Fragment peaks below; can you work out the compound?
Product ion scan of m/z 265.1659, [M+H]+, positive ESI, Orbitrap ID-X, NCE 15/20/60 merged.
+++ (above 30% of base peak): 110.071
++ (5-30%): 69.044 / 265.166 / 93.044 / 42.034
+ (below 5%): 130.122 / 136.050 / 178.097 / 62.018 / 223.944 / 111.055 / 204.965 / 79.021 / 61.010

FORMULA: C13H20N4O2
SMILES: Cc1nccc(NC(=O)NC(C)C2CCOCC2)n1
NAME: 3-(2-methylpyrimidin-4-yl)-1-[1-(oxan-4-yl)ethyl]urea
